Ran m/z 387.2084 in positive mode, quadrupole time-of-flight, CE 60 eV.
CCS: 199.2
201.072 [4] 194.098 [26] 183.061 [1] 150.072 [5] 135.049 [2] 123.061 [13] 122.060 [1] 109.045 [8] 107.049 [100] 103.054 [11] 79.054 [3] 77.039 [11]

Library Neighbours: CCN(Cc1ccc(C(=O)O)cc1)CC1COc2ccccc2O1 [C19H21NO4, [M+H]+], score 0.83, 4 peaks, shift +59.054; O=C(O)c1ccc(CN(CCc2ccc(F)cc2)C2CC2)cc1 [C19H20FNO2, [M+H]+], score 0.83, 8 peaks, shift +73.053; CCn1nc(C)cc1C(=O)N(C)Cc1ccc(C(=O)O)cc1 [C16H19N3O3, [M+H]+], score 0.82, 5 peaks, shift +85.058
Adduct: [M+H]+
Candidate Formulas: C13H29F2N6O3P (+1.1 ppm), C22H27FN2O3 (+1.4 ppm), C15H35N2O5PS (+1.8 ppm), C16H28FN6O2P (+4.1 ppm); 74 CHNOPSFCl formulas within 10 ppm
Formula: C22H27FN2O3
Precursor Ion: C22H28FN2O3+
Fragments: 194.098 C11H13FNO+, 109.045 C7H6F+, 107.049 C7H7O+, 103.054 C8H7+, 77.039 C6H5+
Diagnostic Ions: 109.045 = fluorobenzyl; 107.049 = hydroxybenzyl; 77.039 = phenyl
Groups: amide, tertiary amine, benzene ring, morpholine, aryl fluoride
Name: 2-(2-fluorophenyl)-2-(morpholin-4-yl)-N-{[4-(propan-2-yloxy)phenyl]methyl}acetamide
Smiles: CC(C)Oc1ccc(CNC(=O)C(c2ccccc2F)N2CCOCC2)cc1
